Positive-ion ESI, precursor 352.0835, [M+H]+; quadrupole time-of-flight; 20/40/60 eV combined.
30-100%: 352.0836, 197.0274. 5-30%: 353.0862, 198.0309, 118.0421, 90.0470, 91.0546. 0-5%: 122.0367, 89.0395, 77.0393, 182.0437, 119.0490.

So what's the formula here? C14H16F3NO4S. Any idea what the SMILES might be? Cc1ccc(C(=O)N2CCC(O)(C(F)(F)F)C2)cc1S(C)(=O)=O.
